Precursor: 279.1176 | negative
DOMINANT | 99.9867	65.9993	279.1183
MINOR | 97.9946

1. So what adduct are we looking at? [M-H]-
2. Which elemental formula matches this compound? C14H20N2O2S
3. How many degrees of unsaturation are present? 6
4. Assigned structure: C1(NC(=O)c2csc(=O)[nH]2)CCCCC12CCCC2
5. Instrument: Bruker timsTOF Pro 2
6. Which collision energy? 40 eV
7. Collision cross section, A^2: 172.6
